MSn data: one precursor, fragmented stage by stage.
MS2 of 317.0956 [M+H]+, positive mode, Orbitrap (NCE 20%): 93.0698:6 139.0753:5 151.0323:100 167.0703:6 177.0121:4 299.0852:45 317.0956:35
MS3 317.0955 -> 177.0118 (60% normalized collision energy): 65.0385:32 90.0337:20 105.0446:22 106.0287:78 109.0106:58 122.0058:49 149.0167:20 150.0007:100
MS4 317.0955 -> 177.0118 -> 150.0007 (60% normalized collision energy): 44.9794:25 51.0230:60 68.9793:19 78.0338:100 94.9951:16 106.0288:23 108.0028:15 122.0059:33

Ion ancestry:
C16H17N2O3S+ -(C8H12O2)-> C8H5N2OS+ -(CHN)-> C7H4NOS+
FORMULA	C16H16N2O3S
SMILES	CC1=CCC(C(=O)O)C(C(=O)Nc2nc3ccccc3s2)C1
